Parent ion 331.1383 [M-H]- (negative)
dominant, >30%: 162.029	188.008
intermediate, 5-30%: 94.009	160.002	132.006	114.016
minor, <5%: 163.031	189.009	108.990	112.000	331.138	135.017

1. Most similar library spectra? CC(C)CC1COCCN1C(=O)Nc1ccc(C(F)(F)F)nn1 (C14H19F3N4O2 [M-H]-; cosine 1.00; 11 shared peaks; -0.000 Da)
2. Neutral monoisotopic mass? 332.1460
3. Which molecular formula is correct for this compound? C14H19F3N4O2
4. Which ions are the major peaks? 188.008 C6HF3N3O-, 162.029 C5H3F3N3-, 132.006 C5HF3N-, 114.016 C5H2F2N-, 112.000 C5F2N-
5. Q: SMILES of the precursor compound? CC(C)(C)C1CN(C(=O)Nc2ccc(C(F)(F)F)nn2)CCO1
6. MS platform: Bruker timsTOF Pro 2
7. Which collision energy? 40 eV
8. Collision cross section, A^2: 179.9
